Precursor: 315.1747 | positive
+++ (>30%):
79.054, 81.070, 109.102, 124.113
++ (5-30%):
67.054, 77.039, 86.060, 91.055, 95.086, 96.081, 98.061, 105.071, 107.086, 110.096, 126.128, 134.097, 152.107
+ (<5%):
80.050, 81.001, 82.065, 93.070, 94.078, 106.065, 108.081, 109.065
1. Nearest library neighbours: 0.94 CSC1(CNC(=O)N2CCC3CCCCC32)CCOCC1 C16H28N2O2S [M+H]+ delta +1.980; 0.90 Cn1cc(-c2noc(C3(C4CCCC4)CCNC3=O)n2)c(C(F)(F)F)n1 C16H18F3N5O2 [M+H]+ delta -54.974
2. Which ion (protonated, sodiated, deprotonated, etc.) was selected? [M+H]+
3. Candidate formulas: C23H22O (+1.1 ppm), C15H26N2O3S (+3.2 ppm), C18H22F4 (+5.3 ppm), C14H29Cl2FN2 (-5.6 ppm), C12H22N6O4 (-9.0 ppm); 32 CHNOPSFCl formulas within 10 ppm
4. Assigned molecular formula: C15H26N2O3S
5. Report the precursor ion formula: C15H27N2O3S+
6. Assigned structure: CS(=O)(=O)CC1(CNC(=O)N2CCC3(CCCC3)C2)CC1
7. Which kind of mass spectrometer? Bruker timsTOF Pro 2
8. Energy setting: 60 eV
9. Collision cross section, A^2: 175.8
